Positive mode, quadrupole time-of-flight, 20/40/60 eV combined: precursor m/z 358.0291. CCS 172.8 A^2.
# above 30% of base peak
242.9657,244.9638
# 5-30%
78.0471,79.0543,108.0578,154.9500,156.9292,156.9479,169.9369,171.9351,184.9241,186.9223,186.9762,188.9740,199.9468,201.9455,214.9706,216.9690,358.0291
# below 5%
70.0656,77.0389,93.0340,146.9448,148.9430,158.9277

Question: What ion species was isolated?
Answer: [M+H]+
Question: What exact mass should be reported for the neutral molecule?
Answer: 357.0212
Question: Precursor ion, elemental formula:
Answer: C14H17BrNO5+
Question: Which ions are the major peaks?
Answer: 242.9657 C9H8BrO3+, 214.9706 C8H8BrO2+, 199.9468 C7H5BrO2+, 154.9500 C6H4Br+, 108.0578 C7H8O+
Question: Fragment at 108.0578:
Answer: C7H8O+
Question: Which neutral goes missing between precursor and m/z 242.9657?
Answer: C5H9NO2
Question: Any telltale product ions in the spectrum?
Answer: 77.0389 = phenyl, 70.0656 = pyrrolinium (proline/pyrrolidine immonium)
Question: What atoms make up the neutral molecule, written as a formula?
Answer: C14H16BrNO5
Question: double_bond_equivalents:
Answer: 7
Question: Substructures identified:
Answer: carboxylic acid; amide; methoxy; benzene ring; pyrrolidine; aryl bromide
Question: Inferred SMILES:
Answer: COc1cc(C(=O)N2CCCC2C(=O)O)cc(OC)c1Br
